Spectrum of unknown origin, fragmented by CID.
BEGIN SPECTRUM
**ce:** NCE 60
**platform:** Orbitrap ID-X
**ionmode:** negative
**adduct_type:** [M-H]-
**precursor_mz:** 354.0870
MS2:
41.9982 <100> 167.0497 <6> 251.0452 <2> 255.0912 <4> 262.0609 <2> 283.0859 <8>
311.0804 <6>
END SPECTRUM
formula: C21H13N3O3
class: Organoheterocyclic compounds > Diazanaphthalenes > Benzodiazines
smiles: O=C1Nc2ccccc2-c2nc3ccccc3c(=O)n2-c2c(O)cccc21
reported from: Malbranchea circinata
